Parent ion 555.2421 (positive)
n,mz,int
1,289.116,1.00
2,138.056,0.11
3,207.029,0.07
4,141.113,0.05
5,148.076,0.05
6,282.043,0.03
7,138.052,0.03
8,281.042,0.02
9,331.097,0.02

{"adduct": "[2M+Na]+", "formula": "C13H18N2O4", "precursor_ion": "C26H36N4NaO8+", "fragments": "289.116 C13H18N2NaO4+, 148.076 C9H10NO+, 138.056 C7H8NO2+", "smiles": "CCN(CC(=O)O)CC(=O)Nc1cccc(OC)c1", "instrument": "Bruker timsTOF Pro 2", "collision_energy": "20/40/60 eV combined", "ccs": "224.6"}
